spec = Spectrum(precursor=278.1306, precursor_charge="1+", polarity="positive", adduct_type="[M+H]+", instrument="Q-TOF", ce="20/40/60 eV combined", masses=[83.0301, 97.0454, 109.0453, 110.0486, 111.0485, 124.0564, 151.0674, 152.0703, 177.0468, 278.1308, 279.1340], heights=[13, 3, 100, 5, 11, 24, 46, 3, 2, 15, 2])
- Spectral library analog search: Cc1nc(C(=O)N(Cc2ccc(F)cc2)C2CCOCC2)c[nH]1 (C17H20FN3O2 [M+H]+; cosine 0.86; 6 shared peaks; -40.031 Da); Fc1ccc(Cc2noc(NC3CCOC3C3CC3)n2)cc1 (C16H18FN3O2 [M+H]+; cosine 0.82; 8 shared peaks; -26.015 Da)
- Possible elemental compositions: C16H20ClNO (-0.1 ppm), C14H16FN3O2 (+2.4 ppm), C11H20ClF4N (+4.6 ppm), C17H15N3O (+6.5 ppm), C9H19N5O3S (+8.9 ppm); 18 CHNOPSFCl formulas within 10 ppm
- What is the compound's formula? C14H16FN3O2
- Key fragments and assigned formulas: 151.0674 C8H8FN2+, 109.0453 C7H6F+, 97.0454 C6H6F+
- Which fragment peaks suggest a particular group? 109.0453 = fluorobenzyl
- Inferred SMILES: Fc1ccc(Cc2noc(NCC3CCCO3)n2)cc1
